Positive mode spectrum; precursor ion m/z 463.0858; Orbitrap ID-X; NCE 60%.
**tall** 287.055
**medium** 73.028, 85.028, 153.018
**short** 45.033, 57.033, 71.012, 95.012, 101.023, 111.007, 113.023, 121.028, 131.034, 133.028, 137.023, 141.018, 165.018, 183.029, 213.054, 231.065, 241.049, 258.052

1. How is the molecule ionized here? [M+H]+
2. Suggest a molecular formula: C21H18O12
3. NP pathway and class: Shikimates and Phenylpropanoids / Flavonoids / Flavonols
4. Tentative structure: O=C(O)C1OC(Oc2c(-c3ccc(O)cc3)oc3cc(O)cc(O)c3c2=O)C(O)C(O)C1O
5. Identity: Kaempferol 3-O-glucuronide
6. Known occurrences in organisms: Centella asiatica, Phaseolus vulgaris, Foeniculum vulgare and 11 more
